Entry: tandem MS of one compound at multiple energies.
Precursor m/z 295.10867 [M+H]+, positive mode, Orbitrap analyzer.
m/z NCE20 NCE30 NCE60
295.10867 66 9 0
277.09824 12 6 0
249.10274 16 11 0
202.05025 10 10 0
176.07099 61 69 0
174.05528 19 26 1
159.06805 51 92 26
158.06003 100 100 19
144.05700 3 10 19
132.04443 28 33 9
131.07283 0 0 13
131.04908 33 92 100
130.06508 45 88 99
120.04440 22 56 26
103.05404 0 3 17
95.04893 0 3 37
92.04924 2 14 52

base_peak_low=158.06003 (C10H8NO+); base_peak_high=131.04908 (C9H7O+)
1. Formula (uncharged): C17H14N2O3
2. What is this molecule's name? PHCCC
3. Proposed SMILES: O=C(Nc1ccccc1)C12CC1C(=NO)c1ccccc1O2
